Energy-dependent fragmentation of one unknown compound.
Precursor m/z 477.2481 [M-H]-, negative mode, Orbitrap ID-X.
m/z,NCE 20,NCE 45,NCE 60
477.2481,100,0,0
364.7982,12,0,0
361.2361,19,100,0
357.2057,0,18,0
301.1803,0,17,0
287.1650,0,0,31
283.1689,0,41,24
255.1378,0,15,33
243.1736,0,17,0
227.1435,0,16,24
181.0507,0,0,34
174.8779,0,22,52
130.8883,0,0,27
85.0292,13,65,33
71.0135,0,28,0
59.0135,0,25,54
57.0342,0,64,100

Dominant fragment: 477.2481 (C26H37O8-) at low energy, 57.0342 (C3H5O-) at high energy.
{"formula": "C26H38O8", "class": "Lipids and lipid-like molecules > Steroids and steroid derivatives > Steroid acids", "smiles": "C=C1CC2C(C)(CCC(=O)O)C(C(C)(C)O)CCC2(C)C2C(=O)OC(C)(C(=O)OC)C(=O)C12C"}
